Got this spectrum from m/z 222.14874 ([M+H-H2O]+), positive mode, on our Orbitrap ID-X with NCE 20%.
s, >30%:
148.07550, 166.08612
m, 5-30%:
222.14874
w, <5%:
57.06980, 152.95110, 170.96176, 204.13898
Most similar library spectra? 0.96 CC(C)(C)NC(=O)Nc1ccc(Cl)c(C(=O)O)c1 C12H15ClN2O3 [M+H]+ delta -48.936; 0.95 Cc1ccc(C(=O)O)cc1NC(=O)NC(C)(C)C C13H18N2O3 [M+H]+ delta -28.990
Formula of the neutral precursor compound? C13H21NO3
Formula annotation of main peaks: 166.08612 C9H12NO2+, 148.07550 C9H10NO+, 57.06980 C4H9+
What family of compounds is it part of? Benzyl alcohols
Structure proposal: CC(C)(C)NCC(O)c1ccc(O)c(CO)c1
Name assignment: Salbutamol
